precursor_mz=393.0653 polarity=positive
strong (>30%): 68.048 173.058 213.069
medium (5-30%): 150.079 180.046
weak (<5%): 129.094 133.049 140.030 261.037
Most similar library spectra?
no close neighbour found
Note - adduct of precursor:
[M+H]+
Candidate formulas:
C12H22Cl2N2O6S (+1.2 ppm), C16H16ClF3N2O2S (+1.8 ppm), C21H14Cl2N4 (-3.9 ppm), C15H11F2N6O3P (-4.6 ppm), C16H8N8O5 (-9.5 ppm); 220 CHNOPSFCl formulas within 10 ppm
Q: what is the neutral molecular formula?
C16H16ClF3N2O2S
Contained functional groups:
secondary amine, sulfonamide, benzene ring, trifluoromethyl, aryl chloride
2D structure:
CC(NCc1ccc(S(N)(=O)=O)c(Cl)c1)c1cccc(C(F)(F)F)c1
MS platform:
Bruker timsTOF Pro 2
Energy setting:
40 eV
Collision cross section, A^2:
203.1
